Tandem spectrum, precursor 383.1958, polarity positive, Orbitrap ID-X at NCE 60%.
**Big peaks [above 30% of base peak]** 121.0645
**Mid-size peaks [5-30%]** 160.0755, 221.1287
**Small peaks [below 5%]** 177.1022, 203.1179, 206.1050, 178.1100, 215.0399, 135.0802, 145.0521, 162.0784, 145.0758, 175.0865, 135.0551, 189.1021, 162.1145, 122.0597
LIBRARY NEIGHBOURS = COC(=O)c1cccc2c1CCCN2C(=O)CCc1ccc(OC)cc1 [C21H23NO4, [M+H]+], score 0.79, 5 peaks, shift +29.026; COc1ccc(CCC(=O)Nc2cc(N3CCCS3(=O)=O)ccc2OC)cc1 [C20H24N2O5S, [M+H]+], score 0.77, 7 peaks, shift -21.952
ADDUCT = [M+H]+
CANDIDATE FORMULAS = C23H27FN2S (+1.6 ppm), C22H26N2O4 (-1.9 ppm), C15H26N8O2S (-3.7 ppm); 34 CHNOPSFCl formulas within 5 ppm
FORMULA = C22H26N2O4
SMILES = COc1ccc(CCC(=O)Nc2ccc(OC)c(N3CCCCC3=O)c2)cc1
